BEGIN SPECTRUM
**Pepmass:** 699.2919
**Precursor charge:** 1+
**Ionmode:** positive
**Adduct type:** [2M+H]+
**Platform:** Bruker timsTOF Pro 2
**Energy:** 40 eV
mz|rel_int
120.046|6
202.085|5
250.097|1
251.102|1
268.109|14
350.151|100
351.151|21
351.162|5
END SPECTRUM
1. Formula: C20H19N3O3
2. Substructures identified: amide, benzene ring
3. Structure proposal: Cc1nc2cc(NC(=O)c3ccc(NC(=O)C4CC4C)cc3)ccc2o1
